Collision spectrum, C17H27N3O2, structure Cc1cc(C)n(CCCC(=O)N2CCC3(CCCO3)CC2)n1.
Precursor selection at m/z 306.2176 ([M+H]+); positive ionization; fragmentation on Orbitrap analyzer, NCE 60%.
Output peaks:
69.033 (10%) | 97.076 (9%) | 98.060 (36%) | 140.071 (10%) | 165.102 (7%) | 210.149 (100%)
